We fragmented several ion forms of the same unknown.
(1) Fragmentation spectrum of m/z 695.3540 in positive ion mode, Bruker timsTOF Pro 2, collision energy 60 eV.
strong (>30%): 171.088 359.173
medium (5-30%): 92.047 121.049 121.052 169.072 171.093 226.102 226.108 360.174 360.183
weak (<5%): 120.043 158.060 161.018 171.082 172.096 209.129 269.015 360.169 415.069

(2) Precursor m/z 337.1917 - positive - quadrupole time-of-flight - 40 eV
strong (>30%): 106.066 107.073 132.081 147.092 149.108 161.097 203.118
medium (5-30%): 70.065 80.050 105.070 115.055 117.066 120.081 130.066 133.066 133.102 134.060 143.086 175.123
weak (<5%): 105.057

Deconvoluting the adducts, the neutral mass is 336.1824 from 695.3540 as [2M+Na]+, 336.1844 from 337.1917 as [M+H]+.
Empirical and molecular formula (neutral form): C21H24N2O2. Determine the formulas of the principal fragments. from the [M+H]+ precursor, 161.097 C11H13O+; 147.092 C9H11N2+; 132.081 C9H10N+; 107.073 C7H9N+; 106.066 C7H8N+. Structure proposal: C(C)(Oc1ccc2c(c1)CCC2)C(=O)N1CCCC1c1ccccn1. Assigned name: 2-(2,3-dihydro-1H-inden-5-yloxy)-1-[2-(pyridin-2-yl)pyrrolidin-1-yl]propan-1-one.
